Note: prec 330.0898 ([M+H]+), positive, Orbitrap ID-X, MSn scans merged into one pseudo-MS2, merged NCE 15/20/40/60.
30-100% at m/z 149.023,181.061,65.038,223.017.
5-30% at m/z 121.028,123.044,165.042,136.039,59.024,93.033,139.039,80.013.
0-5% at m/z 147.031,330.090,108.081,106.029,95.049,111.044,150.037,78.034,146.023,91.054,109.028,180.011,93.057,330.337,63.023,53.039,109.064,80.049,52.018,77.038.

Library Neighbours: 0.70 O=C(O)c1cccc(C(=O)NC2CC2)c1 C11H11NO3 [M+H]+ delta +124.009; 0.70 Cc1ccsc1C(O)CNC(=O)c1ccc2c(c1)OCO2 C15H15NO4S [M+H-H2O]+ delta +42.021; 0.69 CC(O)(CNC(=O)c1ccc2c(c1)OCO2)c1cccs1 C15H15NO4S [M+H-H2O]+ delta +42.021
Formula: C16H15N3O3S
Rdbe: 11
Smiles: Cc1cccc(NC(=S)NNC(=O)c2ccc3c(c2)OCO3)c1
Name: 2-(1,3-benzodioxol-5-ylcarbonyl)-N-(3-methylphenyl)hydrazinecarbothioamide
